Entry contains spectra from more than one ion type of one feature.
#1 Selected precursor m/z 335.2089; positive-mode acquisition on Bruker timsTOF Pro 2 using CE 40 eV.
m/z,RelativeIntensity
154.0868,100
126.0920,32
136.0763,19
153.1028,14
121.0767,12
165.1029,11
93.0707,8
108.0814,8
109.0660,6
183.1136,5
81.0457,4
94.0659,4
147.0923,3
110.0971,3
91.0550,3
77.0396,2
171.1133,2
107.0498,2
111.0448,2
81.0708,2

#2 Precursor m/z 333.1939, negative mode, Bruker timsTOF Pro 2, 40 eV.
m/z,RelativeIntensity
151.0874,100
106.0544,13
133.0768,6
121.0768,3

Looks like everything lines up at 334.2016 from 335.2089 as [M+H]+; 334.2012 from 333.1939 as [M-H]- neutral.
Q: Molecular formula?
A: C17H26N4O3
Q: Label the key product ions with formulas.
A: from the [M-H]- precursor, 151.0874 C8H11N2O-, 133.0768 C8H9N2-, 121.0768 C7H9N2-, 106.0544 C6H6N2-
Q: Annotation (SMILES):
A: O=C(NCC1CCCOC1c1cn[nH]c1)N1CCC2CCC(O)C21
